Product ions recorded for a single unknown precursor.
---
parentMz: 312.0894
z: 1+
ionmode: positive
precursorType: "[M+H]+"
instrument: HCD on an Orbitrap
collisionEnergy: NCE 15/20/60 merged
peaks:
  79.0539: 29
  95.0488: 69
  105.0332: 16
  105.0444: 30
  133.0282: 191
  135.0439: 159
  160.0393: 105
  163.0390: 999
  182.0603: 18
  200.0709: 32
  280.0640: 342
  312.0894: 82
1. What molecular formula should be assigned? C14H17NO5S
2. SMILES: COC(=O)c1ccccc1C(=O)N1CCC(S(C)(=O)=O)C1
